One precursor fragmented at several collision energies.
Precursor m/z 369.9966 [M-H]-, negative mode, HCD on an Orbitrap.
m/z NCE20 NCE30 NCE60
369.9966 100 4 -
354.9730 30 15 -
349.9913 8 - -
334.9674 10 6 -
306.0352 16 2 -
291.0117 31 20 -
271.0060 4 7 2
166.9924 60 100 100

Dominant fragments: 354.9730 C12H3F6NO3S-
Molecular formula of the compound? C13H7F6NO3S
Translate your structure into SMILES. COc1ccc(NS(=O)(=O)c2c(F)c(F)c(F)c(F)c2F)cc1F
Chemical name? Batabulin
